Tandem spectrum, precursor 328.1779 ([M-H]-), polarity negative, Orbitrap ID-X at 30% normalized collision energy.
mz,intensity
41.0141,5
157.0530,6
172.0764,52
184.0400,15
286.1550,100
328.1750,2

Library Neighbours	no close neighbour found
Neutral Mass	329.1852
Formula	C17H23N5O2
Fragments	184.0400 C11H6NO2-; 172.0764 C11H10NO-; 41.0141 CHN2-
Rdbe	9
Name	H-Arg-4MbetaNA
Smiles	c1ccc2c(OC)cc(NC(=O)C(N)CCCN=C(N)N)cc2c1
